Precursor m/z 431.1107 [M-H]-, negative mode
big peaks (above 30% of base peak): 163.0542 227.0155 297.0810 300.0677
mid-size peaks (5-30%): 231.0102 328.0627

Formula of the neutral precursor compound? C21H24N2O4S2
Instrument: Orbitrap ID-X
Energy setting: 60% (normalized)
